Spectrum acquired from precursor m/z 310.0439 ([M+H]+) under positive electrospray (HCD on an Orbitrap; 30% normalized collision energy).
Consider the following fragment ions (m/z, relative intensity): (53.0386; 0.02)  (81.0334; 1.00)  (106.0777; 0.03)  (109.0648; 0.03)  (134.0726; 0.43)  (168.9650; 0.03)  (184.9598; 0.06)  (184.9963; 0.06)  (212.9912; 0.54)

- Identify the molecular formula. C14H16BrNO2
- SMILES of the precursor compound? CCOc1ccc(Br)cc1CNCc1ccco1
